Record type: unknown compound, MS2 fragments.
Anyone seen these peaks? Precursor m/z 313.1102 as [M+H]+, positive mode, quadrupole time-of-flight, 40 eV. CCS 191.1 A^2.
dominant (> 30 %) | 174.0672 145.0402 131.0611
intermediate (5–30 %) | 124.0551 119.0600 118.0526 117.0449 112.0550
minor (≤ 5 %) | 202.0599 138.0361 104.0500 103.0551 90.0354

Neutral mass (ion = [M+H]+): 313.1102 - 1.0073 = 312.1029 Da.
50 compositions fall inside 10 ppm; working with C16H13FN4O2 (+2.1 ppm; RDBE 12).
Product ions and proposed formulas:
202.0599 C10H8N3O2+, loss of C6H6FN
124.0551 C7H7FN+, loss of C9H7N3O2
119.0600 C7H7N2+, loss of C9H7FN2O2
118.0526 C7H6N2+, loss of C9H8FN2O2
117.0449 C7H5N2+, loss of C9H9FN2O2
112.0550 C6H7FN+, loss of C10H7N3O2
Suggested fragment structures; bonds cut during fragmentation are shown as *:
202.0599 *C(=O)CNC(=O)c1ccc2[nH]ncc2c1
119.0600 *c1ccc2[nH]ncc2c1
118.0526 *c1ccc2[nH]ncc2c1
117.0449 *c1ccc2[nH]ncc2c1
Confirmed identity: N-(3-fluorophenyl)-2-[(1H-indazol-5-yl)formamido]acetamide, C16H13FN4O2, O=C(CNC(=O)c1ccc2[nH]ncc2c1)Nc1cccc(F)c1
